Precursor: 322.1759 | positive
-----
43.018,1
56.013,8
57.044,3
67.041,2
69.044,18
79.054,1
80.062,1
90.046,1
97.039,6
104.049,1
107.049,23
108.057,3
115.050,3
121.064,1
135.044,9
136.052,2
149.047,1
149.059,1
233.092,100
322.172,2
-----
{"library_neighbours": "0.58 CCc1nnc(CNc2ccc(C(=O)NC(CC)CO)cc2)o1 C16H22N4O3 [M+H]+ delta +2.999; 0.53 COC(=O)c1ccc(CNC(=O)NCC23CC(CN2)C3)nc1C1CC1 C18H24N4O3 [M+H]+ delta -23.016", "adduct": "[M+H]+", "formula": "C16H23N3O4", "fragments": "233.092 C12H13N2O3+; 107.049 C7H7O+; 69.044 C3H5N2+", "smiles": "COc1cc(CNC(C)(C)CO)ccc1OCc1nc(C)no1", "instrument": "Orbitrap ID-X", "collision_energy": "merged NCE 15/20/60"}
